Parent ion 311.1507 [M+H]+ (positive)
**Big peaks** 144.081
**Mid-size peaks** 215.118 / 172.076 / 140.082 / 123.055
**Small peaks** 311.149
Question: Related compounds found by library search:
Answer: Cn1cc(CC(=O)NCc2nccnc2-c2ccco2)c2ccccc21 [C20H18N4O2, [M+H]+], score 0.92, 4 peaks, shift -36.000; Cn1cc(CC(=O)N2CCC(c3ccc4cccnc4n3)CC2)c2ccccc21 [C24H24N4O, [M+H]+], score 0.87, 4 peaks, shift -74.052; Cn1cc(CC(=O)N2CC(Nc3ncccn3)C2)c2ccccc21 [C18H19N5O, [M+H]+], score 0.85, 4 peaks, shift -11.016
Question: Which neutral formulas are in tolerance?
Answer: C17H18N4O2 (+1.4 ppm), C12H21F3N4S (-1.5 ppm), C13H23FO7 (+2.1 ppm), C9H22N6O4S (+3.5 ppm); 16 CHNOPSFCl formulas within 5 ppm
Question: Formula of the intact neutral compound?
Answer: C17H18N4O2
Question: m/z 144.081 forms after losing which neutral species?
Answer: C7H9N3O2
Question: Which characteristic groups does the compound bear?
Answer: amide, benzene ring, indole
Question: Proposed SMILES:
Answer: Cn1cc(CC(=O)NCCn2ncccc2=O)c2ccccc21
Question: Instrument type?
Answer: Orbitrap ID-X
Question: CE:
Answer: NCE 30
